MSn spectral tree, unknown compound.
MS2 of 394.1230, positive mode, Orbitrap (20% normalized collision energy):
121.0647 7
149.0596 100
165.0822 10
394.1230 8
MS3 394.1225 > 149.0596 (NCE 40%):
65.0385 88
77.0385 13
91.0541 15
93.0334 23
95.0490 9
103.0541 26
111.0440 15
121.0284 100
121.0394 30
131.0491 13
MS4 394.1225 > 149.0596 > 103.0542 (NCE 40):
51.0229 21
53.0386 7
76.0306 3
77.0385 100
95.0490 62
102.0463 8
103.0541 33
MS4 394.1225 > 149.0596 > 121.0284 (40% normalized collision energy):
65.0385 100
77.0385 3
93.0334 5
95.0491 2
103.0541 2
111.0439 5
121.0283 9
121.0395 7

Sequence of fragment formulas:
C18H21FN3O4S+ -(C9H12FN3O2S)-> C9H9O2+ -(CH2O2)-> C8H7+
C18H21FN3O4S+ -(C9H12FN3O2S)-> C9H9O2+ -(C2H4)-> C7H5O2+
1. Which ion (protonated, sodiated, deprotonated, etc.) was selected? [M+H]+
2. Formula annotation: C18H20FN3O4S
3. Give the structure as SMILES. c1(OCC)ccccc1C(=O)NCCN1c2cc(F)ccc2N(C)S1(=O)=O
